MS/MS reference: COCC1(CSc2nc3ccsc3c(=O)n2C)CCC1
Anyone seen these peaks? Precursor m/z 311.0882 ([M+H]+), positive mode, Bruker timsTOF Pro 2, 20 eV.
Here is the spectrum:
79.0556 | 4 C6H7+; 81.0710 | 38 C6H9+; 113.0969 | 11 C7H13O+; 165.0120 | 3 C7H5N2OS+; 198.9999 | 100 C7H7N2OS2+; 311.0896 | 24 C14H19N2O2S2+
Collision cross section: 165.7
